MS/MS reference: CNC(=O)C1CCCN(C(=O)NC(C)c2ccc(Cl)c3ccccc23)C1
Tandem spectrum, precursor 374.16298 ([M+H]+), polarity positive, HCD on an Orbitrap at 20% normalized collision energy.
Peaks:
(189.04660,100) "C12H10Cl+"
(186.12383,91) "C8H16N3O2+"
(169.09723,74) "C8H13N2O2+"
